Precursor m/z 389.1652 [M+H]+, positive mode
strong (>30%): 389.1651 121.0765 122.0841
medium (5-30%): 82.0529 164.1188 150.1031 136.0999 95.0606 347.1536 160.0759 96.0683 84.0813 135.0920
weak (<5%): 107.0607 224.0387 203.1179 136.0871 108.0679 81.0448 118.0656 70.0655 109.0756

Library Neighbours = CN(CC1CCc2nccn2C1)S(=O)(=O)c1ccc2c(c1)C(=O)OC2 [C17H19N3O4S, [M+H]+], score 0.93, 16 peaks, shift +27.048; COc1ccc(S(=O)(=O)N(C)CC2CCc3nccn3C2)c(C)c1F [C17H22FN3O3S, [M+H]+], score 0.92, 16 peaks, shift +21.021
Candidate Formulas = C14H27F3N4OS2 (+0.2 ppm), C16H25FN4O4S (-0.3 ppm), C19H24N4O3S (+2.6 ppm), C15H32O7S2 (-2.6 ppm), C9H22F6N8S (-3.4 ppm); 112 CHNOPSFCl formulas within 10 ppm
Formula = C19H24N4O3S
Fragments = 347.1536 C17H23N4O2S+, 164.1188 C9H14N3+, 150.1031 C8H12N3+, 136.0999 C8H12N2+, 122.0841 C7H10N2+, 121.0765 C7H9N2+, 95.0606 C5H7N2+, 82.0529 C4H6N2+
Smiles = c12cc(S(=O)(=O)N(C)CC3CCc4nccn4C3)ccc1CCN2C(C)=O
Instrument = Bruker timsTOF Pro 2
Collision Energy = 40 eV
Ccs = 183.3
